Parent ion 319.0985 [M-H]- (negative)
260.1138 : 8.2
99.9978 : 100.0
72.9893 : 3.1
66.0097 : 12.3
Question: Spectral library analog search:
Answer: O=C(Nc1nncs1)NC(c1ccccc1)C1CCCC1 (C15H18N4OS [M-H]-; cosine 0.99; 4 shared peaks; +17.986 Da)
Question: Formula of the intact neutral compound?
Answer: C13H16N6O2S
Question: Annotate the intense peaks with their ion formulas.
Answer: 99.9978 C2H2N3S-
Question: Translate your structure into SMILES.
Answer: O=C(NCc1cccnc1N1CCOCC1)Nc1nncs1
Question: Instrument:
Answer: Bruker timsTOF Pro 2
Question: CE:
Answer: 40 eV
Question: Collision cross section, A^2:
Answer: 177.3
